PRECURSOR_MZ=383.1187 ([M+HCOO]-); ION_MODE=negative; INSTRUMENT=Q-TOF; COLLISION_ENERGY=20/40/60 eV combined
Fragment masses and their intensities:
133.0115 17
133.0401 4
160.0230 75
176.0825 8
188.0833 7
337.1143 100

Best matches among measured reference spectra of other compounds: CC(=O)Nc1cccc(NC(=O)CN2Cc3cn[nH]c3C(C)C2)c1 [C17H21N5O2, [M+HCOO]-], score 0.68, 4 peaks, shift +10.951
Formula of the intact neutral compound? C18H18N4OS
Structural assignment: CC(NC(=O)NCc1cccnc1)c1nc(-c2ccccc2)cs1
